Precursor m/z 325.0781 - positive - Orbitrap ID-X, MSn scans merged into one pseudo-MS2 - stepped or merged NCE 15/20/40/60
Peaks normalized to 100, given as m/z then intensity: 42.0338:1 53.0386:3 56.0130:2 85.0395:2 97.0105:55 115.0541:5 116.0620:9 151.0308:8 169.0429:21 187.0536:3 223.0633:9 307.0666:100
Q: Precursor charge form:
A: [M+H]+
Q: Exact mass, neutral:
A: 324.0699
Q: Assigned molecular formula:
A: C15H17ClN2O2S
Q: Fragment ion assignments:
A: 307.0666 C15H16ClN2OS+, 223.0633 C11H12ClN2O+, 169.0429 C7H9N2OS+, 116.0620 C9H8+, 97.0105 C5H5S+
Q: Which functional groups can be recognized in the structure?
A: alcohol, urea, benzene ring, thiophene, aryl chloride
Q: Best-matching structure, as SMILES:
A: O=C(NCCC(O)c1cccc(Cl)c1)NCc1cccs1
